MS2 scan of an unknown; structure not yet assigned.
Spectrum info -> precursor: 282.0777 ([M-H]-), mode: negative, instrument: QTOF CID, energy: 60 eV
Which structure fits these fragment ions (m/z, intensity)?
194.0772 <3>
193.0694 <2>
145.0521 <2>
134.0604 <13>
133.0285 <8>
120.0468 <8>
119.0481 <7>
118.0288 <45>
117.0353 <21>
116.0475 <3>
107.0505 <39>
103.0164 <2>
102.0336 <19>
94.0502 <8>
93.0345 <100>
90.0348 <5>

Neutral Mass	283.0845
Formula	C16H13NO4
Rdbe	11
Groups	carboxylic acid; amide; benzene ring
Name	3-[(2,3-dihydro-1-benzofuran-3-yl)carbamoyl]benzoic acid
Smiles	c1c(C(=O)O)cccc1C(=O)NC1COc2ccccc21
